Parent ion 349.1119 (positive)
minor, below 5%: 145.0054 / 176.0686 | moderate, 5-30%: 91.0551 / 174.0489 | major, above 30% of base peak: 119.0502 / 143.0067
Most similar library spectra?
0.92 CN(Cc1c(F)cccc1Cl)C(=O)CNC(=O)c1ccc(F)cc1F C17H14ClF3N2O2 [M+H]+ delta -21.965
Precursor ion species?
[M+H]+
Give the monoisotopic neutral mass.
348.1041
Identify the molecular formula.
C18H18ClFN2O2
What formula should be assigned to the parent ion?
C18H19ClFN2O2+
Formula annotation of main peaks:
174.0489 C8H10ClFN+; 143.0067 C7H5ClF+
DBE:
10
Please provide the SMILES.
c1cc(C)cc(C(=O)NCC(=O)N(C)Cc2c(F)cccc2Cl)c1
MS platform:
Bruker timsTOF Pro 2
Which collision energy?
40 eV
CCS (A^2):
253.2
